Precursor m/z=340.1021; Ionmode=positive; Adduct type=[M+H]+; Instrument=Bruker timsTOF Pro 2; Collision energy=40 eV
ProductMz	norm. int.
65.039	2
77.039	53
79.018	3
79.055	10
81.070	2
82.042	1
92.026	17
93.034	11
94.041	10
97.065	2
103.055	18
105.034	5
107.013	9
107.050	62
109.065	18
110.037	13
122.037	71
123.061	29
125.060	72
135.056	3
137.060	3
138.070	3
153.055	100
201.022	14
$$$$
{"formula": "C16H18FNO4S", "groups": "methoxy; sulfonamide; benzene ring; aryl fluoride", "smiles": "COc1ccc(S(=O)(=O)NCCc2ccc(F)cc2)c(OC)c1"}
